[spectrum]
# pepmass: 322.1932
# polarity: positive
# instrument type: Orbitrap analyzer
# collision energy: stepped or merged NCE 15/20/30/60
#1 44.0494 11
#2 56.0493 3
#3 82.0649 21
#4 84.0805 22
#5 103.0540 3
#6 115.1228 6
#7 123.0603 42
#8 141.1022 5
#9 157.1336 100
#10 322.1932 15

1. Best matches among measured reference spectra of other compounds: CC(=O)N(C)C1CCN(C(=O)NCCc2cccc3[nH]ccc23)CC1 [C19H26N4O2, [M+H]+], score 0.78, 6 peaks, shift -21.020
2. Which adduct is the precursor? [M+H]+
3. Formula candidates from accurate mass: C14H25F2N3O3 (-1.5 ppm), C17H24FN3O2 (+2.1 ppm), C17H27N3OS (-4.9 ppm); 9 CHNOPSFCl formulas within 5 ppm
4. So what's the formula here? C17H24FN3O2
5. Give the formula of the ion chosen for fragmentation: C17H25FN3O2+
6. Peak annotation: 157.1336 C8H17N2O+; 141.1022 C7H13N2O+; 123.0603 C8H8F+; 115.1228 C6H15N2+; 103.0540 C8H7+; 84.0805 C5H10N+; 82.0649 C5H8N+; 44.0494 C2H6N+
7. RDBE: 7
8. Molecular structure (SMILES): CN(CC1CCN(C(C)=O)C1)C(=O)NCc1ccc(F)c(C)c1
